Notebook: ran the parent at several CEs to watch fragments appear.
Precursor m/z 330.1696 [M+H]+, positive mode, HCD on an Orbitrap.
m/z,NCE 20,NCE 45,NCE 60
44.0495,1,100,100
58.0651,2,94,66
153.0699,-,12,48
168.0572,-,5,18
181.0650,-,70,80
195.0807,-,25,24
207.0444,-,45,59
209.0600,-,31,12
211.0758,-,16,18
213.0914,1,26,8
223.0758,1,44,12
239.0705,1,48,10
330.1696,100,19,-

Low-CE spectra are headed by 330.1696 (C19H24NO4+); high-CE spectra are headed by 44.0495 (C2H6N+).
Fragments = 239.0705 C15H11O3+, 223.0758 C15H11O2+, 213.0914 C14H13O2+, 211.0758 C14H11O2+, 209.0600 C14H9O2+, 195.0807 C14H11O+, 181.0650 C13H9O+, 168.0572 C12H8O+
Formula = C19H23NO4
Class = Morphinans
Smiles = COC1=CC2C3Cc4ccc(OC)c(O)c4C2(CCN3C)CC1=O
Name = Sinomenine
